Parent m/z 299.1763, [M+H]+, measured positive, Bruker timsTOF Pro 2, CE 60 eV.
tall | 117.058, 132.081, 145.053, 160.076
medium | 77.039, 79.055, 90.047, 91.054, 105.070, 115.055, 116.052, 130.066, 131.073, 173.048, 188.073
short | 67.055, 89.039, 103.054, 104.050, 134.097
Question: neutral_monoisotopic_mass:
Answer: 298.1681
Question: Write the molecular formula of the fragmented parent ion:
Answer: C18H23N2O2+
Question: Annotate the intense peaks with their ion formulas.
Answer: 188.073 C11H10NO2+; 160.076 C10H10NO+; 145.053 C9H7NO+; 132.081 C9H10N+; 131.073 C9H9N+; 130.066 C9H8N+; 117.058 C8H7N+; 115.055 C9H7+
Question: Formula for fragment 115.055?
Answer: C9H7+
Question: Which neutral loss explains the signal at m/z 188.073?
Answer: C7H13N
Question: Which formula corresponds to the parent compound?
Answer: C18H22N2O2
Question: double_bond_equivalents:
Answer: 9
Question: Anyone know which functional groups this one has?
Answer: amide; lactam; benzene ring
Question: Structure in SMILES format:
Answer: CC1(C)C(=O)Nc2cc(C(=O)NCC3(C4CC4)CC3)ccc21
